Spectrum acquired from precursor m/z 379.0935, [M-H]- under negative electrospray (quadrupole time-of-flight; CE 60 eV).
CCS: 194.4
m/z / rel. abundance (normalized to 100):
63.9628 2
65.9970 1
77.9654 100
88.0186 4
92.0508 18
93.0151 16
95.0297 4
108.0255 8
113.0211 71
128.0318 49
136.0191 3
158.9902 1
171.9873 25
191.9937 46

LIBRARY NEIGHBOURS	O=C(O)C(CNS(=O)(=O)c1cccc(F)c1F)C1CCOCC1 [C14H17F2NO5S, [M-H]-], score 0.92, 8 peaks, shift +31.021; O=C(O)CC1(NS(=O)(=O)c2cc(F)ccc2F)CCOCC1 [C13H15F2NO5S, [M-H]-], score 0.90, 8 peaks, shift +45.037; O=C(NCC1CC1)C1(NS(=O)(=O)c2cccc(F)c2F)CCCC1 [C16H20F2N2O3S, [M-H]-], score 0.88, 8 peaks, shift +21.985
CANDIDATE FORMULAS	C18H18F2N2O3S (+0.4 ppm), C18H21ClF4S (+5.0 ppm), C18H15F3N2O4 (+6.3 ppm); 162 CHNOPSFCl formulas within 10 ppm
FORMULA	C18H18F2N2O3S
SMILES	O=C(Nc1ccccc1)C1CCN(S(=O)(=O)c2cccc(F)c2F)CC1
